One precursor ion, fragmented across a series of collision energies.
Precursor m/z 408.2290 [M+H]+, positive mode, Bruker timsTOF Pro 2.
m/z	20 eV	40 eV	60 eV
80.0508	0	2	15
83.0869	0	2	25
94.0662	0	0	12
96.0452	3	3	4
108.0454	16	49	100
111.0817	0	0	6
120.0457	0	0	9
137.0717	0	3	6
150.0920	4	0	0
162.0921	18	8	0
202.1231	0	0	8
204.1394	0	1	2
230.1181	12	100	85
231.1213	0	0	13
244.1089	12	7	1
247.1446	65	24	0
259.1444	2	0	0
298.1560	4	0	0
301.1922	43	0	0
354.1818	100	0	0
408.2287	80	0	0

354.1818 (C20H24N3O3+) rules the low-energy spectrum, and 108.0454 (C6H6NO+) rules the high-energy one.
Key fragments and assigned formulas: 354.1818 C20H24N3O3+; 247.1446 C14H19N2O2+; 244.1089 C13H14N3O2+; 230.1181 C14H16NO2+; 162.0921 C10H12NO+; 108.0454 C6H6NO+; 94.0662 C6H8N+; 83.0869 C6H11+
Composition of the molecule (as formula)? C24H29N3O3
Translate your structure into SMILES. O=C(NCc1ccc(OCC2CC2)nc1)c1cccc(NC(=O)C2CCCCC2)c1
What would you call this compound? 3-cyclohexaneamido-N-{[6-(cyclopropylmethoxy)pyridin-3-yl]methyl}benzamide
